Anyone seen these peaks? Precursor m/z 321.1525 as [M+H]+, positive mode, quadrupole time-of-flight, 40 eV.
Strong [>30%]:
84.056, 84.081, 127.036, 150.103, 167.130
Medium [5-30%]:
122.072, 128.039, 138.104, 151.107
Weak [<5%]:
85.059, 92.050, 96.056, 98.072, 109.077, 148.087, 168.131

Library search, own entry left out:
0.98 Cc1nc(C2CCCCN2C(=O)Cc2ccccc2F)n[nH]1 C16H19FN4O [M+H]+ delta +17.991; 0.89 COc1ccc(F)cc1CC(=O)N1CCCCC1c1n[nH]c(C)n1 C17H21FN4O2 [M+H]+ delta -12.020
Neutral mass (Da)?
320.1449
Formula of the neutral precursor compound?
C16H18F2N4O
Calculated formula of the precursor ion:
C16H19F2N4O+
SMILES:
n1[nH]c(C)nc1C1CCCCN1C(=O)Cc1c(F)cccc1F
